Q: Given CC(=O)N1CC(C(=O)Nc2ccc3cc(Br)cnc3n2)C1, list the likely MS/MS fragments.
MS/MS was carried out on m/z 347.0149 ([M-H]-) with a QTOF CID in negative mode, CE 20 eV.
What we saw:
x: [78.918, 221.967, 275.977, 287.979, 305.004, 347.012]
RelativeIntensity: [6.9, 68.7, 54.0, 2.4, 11.3, 100.0]
label: ["Br-", "C8H5BrN3-", "C11H7BrN3O-", "C12H7BrN3O-", "C12H10BrN4O-", "C14H12BrN4O2-"]
